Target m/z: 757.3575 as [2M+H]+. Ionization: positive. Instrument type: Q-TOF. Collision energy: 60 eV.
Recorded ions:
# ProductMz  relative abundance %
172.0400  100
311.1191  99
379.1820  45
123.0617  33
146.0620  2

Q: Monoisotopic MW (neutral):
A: 378.1744
Q: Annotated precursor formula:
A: C46H47F2N4O4+
Q: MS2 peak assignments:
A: 379.1820 C23H24FN2O2+, 311.1191 C18H16FN2O2+
Q: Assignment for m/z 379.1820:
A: C23H24FN2O2+
Q: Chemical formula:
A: C23H23FN2O2
Q: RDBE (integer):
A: 13
Q: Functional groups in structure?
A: amide, benzene ring, aryl fluoride
Q: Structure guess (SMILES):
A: c1(-c2ccc(C(=O)N(CCc3ccc(F)cc3)C3CCCC3)cc2)cnco1
